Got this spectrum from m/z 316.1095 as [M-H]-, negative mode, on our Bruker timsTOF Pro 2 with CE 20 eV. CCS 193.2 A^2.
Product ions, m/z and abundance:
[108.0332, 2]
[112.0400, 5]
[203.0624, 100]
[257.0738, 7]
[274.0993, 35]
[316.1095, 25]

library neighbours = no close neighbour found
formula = C16H16FN3O3
fragments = 274.0993 C14H13FN3O2-, 257.0738 C14H10FN2O2-, 203.0624 C11H8FN2O-, 112.0400 C5H6NO2-
smiles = CC(=O)NC(C)C(=O)Nc1ccc(Oc2ccc(F)cc2)cn1
name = 2-acetamido-N-[5-(4-fluorophenoxy)pyridin-2-yl]propanamide
